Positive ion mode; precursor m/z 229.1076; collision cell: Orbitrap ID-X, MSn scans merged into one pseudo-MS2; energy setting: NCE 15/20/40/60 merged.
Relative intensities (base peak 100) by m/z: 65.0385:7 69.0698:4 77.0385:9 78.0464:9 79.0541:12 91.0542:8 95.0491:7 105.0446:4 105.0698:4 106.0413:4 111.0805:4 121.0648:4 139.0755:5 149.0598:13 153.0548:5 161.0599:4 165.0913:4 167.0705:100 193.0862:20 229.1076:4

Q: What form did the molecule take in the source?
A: [M+H]+
Q: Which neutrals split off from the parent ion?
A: H4O2 (two waters) to 193.0862
Q: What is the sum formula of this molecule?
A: C11H16O5
Q: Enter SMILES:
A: COc1cc(=O)oc(C(C)C(C)O)c1CO
Q: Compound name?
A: (7S,8R)-(-)-Chlamydospordiol
